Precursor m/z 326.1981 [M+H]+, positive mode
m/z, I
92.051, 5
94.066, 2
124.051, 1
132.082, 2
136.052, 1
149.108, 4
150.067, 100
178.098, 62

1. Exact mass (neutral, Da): 325.1903
2. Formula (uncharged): C18H23N5O
3. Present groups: urea; pyridine; pyrazole
4. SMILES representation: Cn1nc(C2CCC2)cc1NC(=O)N(Cc1cccnc1)C1CC1
5. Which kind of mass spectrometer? Bruker timsTOF Pro 2
6. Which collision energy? 40 eV
7. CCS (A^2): 186.6
